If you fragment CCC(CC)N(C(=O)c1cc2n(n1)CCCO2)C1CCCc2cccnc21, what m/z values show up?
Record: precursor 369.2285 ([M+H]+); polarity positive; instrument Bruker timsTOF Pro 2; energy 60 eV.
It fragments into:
95.025: 0.03 "C4H3N2O+", 115.055: 0.03 "C9H7+", 117.058: 0.45 "C8H7N+", 130.066: 0.15 "C9H8N+", 132.082: 0.66 "C9H10N+", 151.051: 1.00 "C7H7N2O2+"
Ion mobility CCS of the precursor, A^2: 189.1
